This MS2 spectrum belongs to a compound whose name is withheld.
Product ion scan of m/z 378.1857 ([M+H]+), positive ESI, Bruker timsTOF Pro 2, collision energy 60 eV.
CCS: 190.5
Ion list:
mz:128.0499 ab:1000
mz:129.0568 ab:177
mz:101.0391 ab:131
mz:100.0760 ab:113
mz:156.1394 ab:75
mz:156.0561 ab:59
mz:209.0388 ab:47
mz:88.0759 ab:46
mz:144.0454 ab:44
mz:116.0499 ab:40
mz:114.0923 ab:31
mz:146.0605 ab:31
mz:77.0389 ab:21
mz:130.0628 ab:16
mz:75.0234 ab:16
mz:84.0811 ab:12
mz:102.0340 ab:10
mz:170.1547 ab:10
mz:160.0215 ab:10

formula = C19H27N3O3S
groups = tertiary amine; sulfonamide; benzene ring; pyridine; morpholine
smiles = CC(C)CC(CNS(=O)(=O)c1cccc2cnccc12)N1CCOCC1
name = N-[4-methyl-2-(morpholin-4-yl)pentyl]isoquinoline-5-sulfonamide
